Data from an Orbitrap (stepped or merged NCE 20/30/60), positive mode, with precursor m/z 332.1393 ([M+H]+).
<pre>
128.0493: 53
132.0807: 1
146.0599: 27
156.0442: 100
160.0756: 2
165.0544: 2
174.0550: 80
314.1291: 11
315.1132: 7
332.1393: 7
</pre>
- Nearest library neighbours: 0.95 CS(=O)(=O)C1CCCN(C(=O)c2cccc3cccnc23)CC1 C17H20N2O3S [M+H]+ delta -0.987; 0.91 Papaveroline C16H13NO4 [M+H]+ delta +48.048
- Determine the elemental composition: C20H17N3O2
- Key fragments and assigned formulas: 174.0550 C10H8NO2+, 156.0442 C10H6NO+, 128.0493 C9H6N+
- Structure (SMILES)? NC(=O)c1cccc2c1CCCN2C(=O)c1cccc2cccnc12
